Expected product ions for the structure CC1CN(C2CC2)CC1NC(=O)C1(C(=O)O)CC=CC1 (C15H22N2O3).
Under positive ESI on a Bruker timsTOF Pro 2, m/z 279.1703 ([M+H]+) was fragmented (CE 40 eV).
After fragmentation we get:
# m/e	height
67.054	90
70.065	60
82.065	260
83.072	22
84.081	63
93.032	24
95.071	22
96.080	21
99.092	61
109.089	83
111.044	47
122.097	54
124.112	1000
126.127	28
136.078	21
141.138	382
167.117	46
235.184	22
Collision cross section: 163.8
